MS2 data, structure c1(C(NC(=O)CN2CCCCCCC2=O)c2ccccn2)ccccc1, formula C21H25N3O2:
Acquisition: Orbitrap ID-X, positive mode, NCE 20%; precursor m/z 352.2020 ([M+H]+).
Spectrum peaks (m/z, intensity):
168.1020 999
183.1494 87
140.1070 83
185.1074 33
121.0647 22
352.2018 20
